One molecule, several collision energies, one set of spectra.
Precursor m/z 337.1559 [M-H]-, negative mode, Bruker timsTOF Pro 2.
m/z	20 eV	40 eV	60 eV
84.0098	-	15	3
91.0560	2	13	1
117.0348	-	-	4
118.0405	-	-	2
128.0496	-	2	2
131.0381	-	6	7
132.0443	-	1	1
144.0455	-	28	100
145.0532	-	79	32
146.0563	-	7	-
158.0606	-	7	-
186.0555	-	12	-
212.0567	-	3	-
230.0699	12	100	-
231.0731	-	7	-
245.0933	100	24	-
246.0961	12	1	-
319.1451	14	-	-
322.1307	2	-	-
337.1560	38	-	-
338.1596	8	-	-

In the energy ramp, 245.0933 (C13H13N2O3-) starts as the base peak and 144.0455 (C9H6NO-) ends as it.
Fragment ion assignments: 319.1451 C20H19N2O2-; 245.0933 C13H13N2O3-; 230.0699 C12H10N2O3-; 186.0555 C11H8NO2-; 145.0532 C9H7NO-; 144.0455 C9H6NO-; 91.0560 C7H7-; 84.0098 C3H2NO2-. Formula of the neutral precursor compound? C20H22N2O3. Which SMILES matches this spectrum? COc1ccc2[nH]cc(CC(=O)NCC(O)Cc3ccccc3)c2c1.
